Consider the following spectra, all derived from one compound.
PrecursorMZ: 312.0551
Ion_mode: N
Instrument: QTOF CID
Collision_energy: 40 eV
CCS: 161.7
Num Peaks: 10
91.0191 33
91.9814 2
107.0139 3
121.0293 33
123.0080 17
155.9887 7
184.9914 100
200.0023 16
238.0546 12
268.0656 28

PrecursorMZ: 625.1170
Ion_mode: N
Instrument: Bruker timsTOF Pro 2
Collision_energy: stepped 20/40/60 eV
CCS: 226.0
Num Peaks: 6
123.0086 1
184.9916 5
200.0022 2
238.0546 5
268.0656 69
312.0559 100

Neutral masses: 313.0624 from 312.0551 as [M-H]-, 313.0621 from 625.1170 as [2M-H]-.
Which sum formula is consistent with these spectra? C13H15NO6S. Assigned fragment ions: from the [2M-H]- precursor, 312.0559 C13H14NO6S-, 268.0656 C12H14NO4S-, 238.0546 C11H12NO3S-, 184.9916 C7H5O4S-. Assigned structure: CC1CN(S(=O)(=O)c2cccc3c2OCO3)CC1C(=O)O.
